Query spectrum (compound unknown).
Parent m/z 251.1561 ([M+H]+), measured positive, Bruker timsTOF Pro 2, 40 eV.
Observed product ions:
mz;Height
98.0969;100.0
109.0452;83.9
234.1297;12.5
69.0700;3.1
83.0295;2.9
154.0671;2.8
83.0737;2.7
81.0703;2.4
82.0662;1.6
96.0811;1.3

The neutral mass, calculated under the [M+H]+ assumption, is 251.1561 - 1.0073 = 250.1488 Da.
Candidates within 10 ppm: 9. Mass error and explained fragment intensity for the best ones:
C11H20F2N2O2 -1.8 ppm, 59%
C14H19FN2O +2.7 ppm, 100%
C14H22N2S -6.2 ppm, 59%
C17H18N2 +7.3 ppm, 59%
C7H16F2N8 +8.9 ppm, 59%
Anyone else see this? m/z 109.0452 fits C7H6F+ from C14H19FN2O but nothing from C17H18N2.
Best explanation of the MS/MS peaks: C14H19FN2O (+2.7 ppm, RDBE 6).
Which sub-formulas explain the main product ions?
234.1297 C14H17FNO+, loss of ammonia (H3N)
109.0452 C7H6F+, loss of C7H14N2O; fluorobenzyl
98.0969 C6H12N+, loss of C8H8FNO
69.0700 C5H9+, loss of C9H11FN2O
Product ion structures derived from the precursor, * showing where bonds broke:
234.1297 *CCC(C)C(C*)NC(=O)Cc1ccccc1F
109.0452 *Cc1ccccc1F
98.0969 *C1CNCCC1C
Final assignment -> 2-(2-fluorophenyl)-N-(4-methylpiperidin-3-yl)acetamide, C14H19FN2O, CC1CCNCC1NC(=O)Cc1ccccc1F
